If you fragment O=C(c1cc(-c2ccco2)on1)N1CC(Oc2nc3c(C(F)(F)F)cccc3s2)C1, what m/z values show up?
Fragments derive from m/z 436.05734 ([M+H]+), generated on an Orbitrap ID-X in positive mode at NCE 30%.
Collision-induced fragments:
- BIG PEAKS: 81.03312
- MID-SIZE PEAKS: 82.02836 [C4H4NO+]; 204.00885 [C8H5F3NS+]; 210.01849; 217.06091 [C11H9N2O3+]; 230.02475; 258.01984
- SMALL PEAKS: 95.01239; 121.03929 [C6H5N2O+]; 148.03889; 149.02292; 180.01115; 180.02914; 187.05014 [C10H7N2O2+]; 189.06570 [C10H9N2O2+]; 232.00406
